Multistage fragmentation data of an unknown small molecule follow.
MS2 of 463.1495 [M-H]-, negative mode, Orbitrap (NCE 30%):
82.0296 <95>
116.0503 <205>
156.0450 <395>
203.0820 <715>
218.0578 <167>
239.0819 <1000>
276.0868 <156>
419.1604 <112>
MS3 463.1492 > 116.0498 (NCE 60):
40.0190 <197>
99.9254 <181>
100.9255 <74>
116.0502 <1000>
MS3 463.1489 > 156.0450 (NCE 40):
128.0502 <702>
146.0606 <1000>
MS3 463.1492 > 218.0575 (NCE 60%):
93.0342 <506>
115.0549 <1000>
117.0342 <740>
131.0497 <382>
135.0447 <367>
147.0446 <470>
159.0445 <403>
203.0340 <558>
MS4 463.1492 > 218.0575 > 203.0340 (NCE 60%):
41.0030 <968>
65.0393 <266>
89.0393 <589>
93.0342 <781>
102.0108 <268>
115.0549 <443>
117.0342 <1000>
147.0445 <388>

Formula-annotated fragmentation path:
C25H23N2O7- -(C17H17NO7)-> C8H6N-
C25H23N2O7- -(C13H13N2O3)-> C12H10O4- -(CH3)-> C11H7O4-
{"formula": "C25H24N2O7", "class": "Organic acids and derivatives / Carboxylic acids and derivatives", "smiles": "COc1cc(OC)c2c(C)c(CC(=O)NC(Cc3c[nH]c4ccccc34)C(=O)O)c(=O)oc2c1", "name": "EiM07-20344"}
